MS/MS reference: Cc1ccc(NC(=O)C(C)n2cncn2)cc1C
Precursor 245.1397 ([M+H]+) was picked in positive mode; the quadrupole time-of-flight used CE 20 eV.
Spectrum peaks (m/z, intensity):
245.140 54 <C13H17N4O+>
176.108 100 <C11H14NO+>
161.084 7
148.113 63 <C10H14N+>
133.102 5
133.090 2 <C9H11N+>
131.086 4
70.041 3 <C2H4N3+>
Collision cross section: 164.7
